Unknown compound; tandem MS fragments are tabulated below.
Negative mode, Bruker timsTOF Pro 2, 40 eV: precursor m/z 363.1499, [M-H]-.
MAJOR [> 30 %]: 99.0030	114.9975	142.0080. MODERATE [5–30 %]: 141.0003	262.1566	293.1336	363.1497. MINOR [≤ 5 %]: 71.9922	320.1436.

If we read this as [M-H]-, the neutral should be 363.1499 + 1.0073 = 364.1572 Da.
formula_candidates=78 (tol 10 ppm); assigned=C17H24N4O3S; error=+0.7 ppm; rdbe=8
So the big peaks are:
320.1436 C16H22N3O2S-, loss of isocyanic acid (CHNO)
142.0080 C4H4N3OS-, loss of C13H19NO2
99.0030 C3H3N2S-, loss of C14H20N2O3
Product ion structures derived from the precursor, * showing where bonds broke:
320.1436 *c1cnc(NC(=O)C2CCC(NC(=O)C3CCCC3)CC2)s1
142.0080 *Nc1ncc(C(N)=O)s1
99.0030 *Nc1ncc(*)s1
Assigned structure NC(=O)c1cnc(NC(=O)C2CCC(NC(=O)C3CCCC3)CC2)s1; molecular formula C17H24N4O3S.
